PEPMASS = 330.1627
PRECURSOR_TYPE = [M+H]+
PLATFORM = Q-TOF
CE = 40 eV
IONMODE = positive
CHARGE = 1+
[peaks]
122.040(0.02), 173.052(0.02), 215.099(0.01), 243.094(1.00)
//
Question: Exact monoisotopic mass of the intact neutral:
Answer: 329.1540
Question: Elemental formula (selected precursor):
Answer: C18H21FN3O2+
Question: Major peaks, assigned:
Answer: 243.094 C14H12FN2O+
Question: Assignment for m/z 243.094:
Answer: C14H12FN2O+
Question: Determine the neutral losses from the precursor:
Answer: C4H9NO (morpholine) to 243.094
Question: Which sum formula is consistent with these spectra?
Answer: C18H20FN3O2
Question: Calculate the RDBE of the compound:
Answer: 10
Question: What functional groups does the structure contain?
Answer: amide, benzene ring, morpholine, pyrazole, aryl fluoride
Question: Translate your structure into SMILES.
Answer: c1cc(F)ccc1-n1nc(C(=O)N2CCOCC2)c2c1CCCC2
